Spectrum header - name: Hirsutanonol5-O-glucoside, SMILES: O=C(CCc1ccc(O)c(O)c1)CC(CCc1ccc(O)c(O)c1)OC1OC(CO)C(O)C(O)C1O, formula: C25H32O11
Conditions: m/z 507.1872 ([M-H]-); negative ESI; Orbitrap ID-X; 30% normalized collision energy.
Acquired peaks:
strong (>30%): 327.121
medium (5-30%): 205.086
weak (<5%): 179.071
